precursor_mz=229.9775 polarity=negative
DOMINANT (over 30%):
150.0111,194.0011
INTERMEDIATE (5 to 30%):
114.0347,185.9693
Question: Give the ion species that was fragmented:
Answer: [M+Cl]-
Question: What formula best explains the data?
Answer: C9H6ClNO2
Question: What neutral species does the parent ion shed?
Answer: ClH (hydrogen chloride) to 194.0011
Question: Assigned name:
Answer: 5-Chloroindole-2-carboxylic acid
Question: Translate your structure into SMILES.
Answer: O=C(O)c1cc2cc(Cl)ccc2[nH]1
Question: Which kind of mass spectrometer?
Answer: Orbitrap ID-X
Question: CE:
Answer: NCE 15/20/60 merged
